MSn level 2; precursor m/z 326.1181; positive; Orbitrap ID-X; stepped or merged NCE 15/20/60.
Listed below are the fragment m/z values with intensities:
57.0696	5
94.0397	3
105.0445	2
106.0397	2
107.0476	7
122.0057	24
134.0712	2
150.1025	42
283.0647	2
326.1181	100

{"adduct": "[M+H]+", "neutral_mass": "325.1110", "precursor_ion": "C15H16N7S+", "fragments": "57.0696 C4H9+", "diagnostic_ions": "57.0696 = butyl cation", "formula": "C15H15N7S", "rdbe": "12", "groups": "pyridine; pyrazole", "smiles": "CC(C)Cc1cc(-c2nnc3sc(-c4ccncc4)nn23)n[nH]1"}
